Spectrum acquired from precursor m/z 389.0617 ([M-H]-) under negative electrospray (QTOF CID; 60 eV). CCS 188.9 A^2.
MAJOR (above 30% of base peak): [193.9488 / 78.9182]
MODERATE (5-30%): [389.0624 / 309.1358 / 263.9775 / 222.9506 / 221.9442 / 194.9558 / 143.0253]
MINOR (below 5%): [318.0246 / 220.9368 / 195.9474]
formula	C17H19BrN4O2
smiles	CN1CCC2(CCN(C(=O)c3c[nH]c4ncc(Br)cc34)CC2)C1=O
name	8-{5-bromo-1H-pyrrolo[2,3-b]pyridine-3-carbonyl}-2-methyl-2,8-diazaspiro[4.5]decan-1-one
